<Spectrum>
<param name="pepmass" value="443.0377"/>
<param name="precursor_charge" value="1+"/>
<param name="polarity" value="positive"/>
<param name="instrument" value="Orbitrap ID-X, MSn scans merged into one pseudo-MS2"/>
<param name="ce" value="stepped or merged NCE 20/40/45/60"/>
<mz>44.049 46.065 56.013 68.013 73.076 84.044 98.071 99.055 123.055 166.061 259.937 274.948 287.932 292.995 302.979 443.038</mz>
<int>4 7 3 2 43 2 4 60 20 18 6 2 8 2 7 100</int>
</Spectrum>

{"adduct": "[M+H]+", "neutral_mass": "442.0302", "formula": "C16H16FIN4O2", "fragments": "166.061 C7H8N3O2+; 123.055 C6H7N2O+; 73.076 C3H9N2+", "smiles": "CN(C)C=Nc1cc(=O)n(C2CC2)c(=O)n1-c1ccc(I)cc1F"}
